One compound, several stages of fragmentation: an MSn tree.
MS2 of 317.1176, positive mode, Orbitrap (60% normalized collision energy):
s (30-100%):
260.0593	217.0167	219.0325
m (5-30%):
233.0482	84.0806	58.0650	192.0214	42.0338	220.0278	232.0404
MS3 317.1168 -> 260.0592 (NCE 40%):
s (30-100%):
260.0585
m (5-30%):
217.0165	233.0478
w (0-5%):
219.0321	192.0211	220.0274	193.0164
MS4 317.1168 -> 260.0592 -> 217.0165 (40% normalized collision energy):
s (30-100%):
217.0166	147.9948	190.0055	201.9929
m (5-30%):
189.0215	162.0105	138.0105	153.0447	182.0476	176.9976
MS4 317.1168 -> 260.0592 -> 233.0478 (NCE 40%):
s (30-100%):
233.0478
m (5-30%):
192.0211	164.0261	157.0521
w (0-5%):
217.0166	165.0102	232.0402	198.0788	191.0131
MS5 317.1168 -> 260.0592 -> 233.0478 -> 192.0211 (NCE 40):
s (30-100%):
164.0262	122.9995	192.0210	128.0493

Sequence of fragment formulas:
C16H18ClN4O+ -(C3H7N)-> C13H11ClN3O+ -(C2H5N)-> C11H6ClN2O+
C16H18ClN4O+ -(C3H7N)-> C13H11ClN3O+ -(CHN)-> C12H10ClN2O+ -(C2H3N)-> C10H7ClNO+
The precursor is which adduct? [M+H]+
Determine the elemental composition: C16H17ClN4O
Structure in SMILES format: c1(N2CCN(C)CC2)nc(C)nc2c1oc1ccc(Cl)cc12
Name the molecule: H4 Receptor antagonist 1
